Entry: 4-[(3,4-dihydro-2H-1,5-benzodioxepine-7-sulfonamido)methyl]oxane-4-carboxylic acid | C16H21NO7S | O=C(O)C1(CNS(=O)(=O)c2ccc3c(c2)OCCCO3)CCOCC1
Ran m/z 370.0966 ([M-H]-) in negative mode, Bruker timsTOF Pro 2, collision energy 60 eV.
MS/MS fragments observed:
mz,I(rel),Annotation
228.0343,1.00,C9H10NO4S-
79.9818,0.57,H2NO2S-
198.0229,0.29,C8H8NO3S-
95.0140,0.24,C5H3O2-
134.0610,0.21,
123.0331,0.21,C6H5NO2-
77.9667,0.18,NO2S-
164.0718,0.16,
